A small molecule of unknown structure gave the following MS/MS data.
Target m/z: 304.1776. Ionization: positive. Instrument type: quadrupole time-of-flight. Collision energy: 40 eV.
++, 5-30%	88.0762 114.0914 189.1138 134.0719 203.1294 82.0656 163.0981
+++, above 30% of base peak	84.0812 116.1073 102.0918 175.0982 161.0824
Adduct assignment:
[M+H]+
Monoisotopic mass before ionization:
303.1695
What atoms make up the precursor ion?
C15H22N5O2+
Major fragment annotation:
116.1073 C6H14NO+, 102.0918 C5H12NO+, 84.0812 C5H10N+
What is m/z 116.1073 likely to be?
C6H14NO+
Which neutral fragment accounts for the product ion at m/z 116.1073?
C9H8N4O
Proposed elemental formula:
C15H21N5O2
RDBE:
8
Substructure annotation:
lactam, methoxy, aniline nitrogen, pyrazole
Enter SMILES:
COCCN1CCCN(c2nccn3nc(C)cc23)CC1=O
